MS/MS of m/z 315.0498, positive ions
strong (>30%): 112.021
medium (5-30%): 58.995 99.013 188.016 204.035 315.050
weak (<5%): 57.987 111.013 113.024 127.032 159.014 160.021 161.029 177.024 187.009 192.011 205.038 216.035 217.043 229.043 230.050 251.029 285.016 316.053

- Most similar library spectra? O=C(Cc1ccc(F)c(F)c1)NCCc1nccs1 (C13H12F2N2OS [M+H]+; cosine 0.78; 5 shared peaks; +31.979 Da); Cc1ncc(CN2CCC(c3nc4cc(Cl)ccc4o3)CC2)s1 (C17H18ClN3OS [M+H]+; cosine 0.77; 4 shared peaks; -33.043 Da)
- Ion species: [M]+
- Monoisotopic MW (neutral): 315.0500
- From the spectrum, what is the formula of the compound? C15H13N3OS2
- Precursor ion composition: C15H13N3OS2+
- Can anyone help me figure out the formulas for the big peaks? 204.035 C10H8N2OS+; 188.016 C10H6NOS+; 160.021 C9H6NS+; 112.021 C5H6NS+; 99.013 C4H5NS+
- Structure, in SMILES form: O=C(NCCc1nccs1)c1cnc2c(S)cccc2c1
- Instrument: Orbitrap ID-X
- Energy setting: NCE 20/30/60 merged
